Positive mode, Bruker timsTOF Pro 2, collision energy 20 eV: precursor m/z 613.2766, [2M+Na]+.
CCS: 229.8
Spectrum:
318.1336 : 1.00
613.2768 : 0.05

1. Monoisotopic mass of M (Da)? 295.1433
2. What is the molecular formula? C16H17N5O
